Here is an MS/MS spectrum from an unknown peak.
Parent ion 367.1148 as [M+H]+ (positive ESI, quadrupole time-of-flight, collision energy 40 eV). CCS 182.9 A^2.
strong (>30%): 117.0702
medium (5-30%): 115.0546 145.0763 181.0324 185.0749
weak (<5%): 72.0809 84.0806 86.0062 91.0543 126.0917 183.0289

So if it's [M+H]+, the molecule itself is 367.1148 - 1.0073 = 366.1075 Da.
Mass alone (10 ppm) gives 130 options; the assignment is C17H22N2O3S2, error +0.9 ppm, RDBE 8.
Peak-by-peak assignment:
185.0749 C8H13N2OS+, loss of C9H10O2S
181.0324 C9H9O2S+, loss of C8H14N2OS
117.0702 C9H9+, loss of C8H14N2O3S2
115.0546 C9H7+, loss of C8H16N2O3S2
91.0543 C7H7+, loss of C10H16N2O3S2; benzyl/tropylium
84.0806 C5H10N+, loss of C12H13NO3S2
72.0809 C4H10N+, loss of C13H13NO3S2
This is N-cyclopropyl-3-(2,3-dihydro-1H-indene-5-sulfonyl)-N-methyl-1,3-thiazolidine-4-carboxamide (C17H22N2O3S2): C1Cc2ccc(S(=O)(=O)N3CSCC3C(=O)N(C)C3CC3)cc2C1
FYI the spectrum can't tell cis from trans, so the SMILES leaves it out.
